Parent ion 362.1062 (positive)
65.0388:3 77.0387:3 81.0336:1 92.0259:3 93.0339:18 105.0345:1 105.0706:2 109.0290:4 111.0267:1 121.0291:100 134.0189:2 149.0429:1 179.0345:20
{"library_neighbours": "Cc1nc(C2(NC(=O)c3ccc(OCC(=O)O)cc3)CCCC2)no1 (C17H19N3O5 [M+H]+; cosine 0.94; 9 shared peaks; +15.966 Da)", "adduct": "[M+H]+", "neutral_mass": "361.0984", "formula": "C18H19NO5S", "groups": "carboxylic acid, amide, benzene ring, thiophene", "smiles": "c12ccsc1CCOC2(C)CNC(=O)c1ccc(OCC(=O)O)cc1", "instrument": "Bruker timsTOF Pro 2", "collision_energy": "60 eV", "ccs": "185.4"}
